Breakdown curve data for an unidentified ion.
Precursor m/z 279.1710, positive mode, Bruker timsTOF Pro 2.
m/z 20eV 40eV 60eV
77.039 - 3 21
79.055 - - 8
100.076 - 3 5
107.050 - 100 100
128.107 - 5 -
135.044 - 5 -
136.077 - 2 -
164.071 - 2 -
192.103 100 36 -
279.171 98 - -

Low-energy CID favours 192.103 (C11H14NO2+), whereas high-energy CID favours 107.050 (C7H7O+).
How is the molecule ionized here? [M+H]+
Write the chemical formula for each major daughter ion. 192.103 C11H14NO2+, 107.050 C7H7O+, 77.039 C6H5+
Write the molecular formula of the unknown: C15H22N2O3
Translate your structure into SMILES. O=C(Cc1cccc(O)c1)NCCCN1CCOCC1
Name: 2-(3-hydroxyphenyl)-N-[3-(morpholin-4-yl)propyl]acetamide
